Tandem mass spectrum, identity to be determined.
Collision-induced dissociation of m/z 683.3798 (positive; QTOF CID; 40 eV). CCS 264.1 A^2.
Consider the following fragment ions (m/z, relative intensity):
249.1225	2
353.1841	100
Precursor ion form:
[2M+Na]+
Give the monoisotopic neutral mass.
330.1943
Calculated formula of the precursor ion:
C38H52N4NaO6+
Fragment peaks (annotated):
353.1841 C19H26N2NaO3+
Give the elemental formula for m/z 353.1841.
C19H26N2NaO3+
Composition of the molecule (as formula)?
C19H26N2O3
What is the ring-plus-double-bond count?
8
Functional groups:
amide; carbamate; benzene ring; piperidine
Any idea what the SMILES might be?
CCOC(=O)N1CCCC(C(=O)NC2CCC2c2ccccc2)C1
